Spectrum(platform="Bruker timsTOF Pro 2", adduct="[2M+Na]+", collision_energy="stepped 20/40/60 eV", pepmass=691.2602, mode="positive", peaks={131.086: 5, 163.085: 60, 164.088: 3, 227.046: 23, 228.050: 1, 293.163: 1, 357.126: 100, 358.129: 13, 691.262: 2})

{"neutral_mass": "334.1351", "formula": "C17H22N2O3S", "precursor_ion": "C34H44N4NaO6S2+", "fragments": "227.046 C7H12N2NaO3S+; 163.085 C7H12N2NaO+; 131.086 C10H11+", "smiles": "CC(C)Cc1nc(CS(=O)(=O)C2CCCc3ccccc32)no1"}
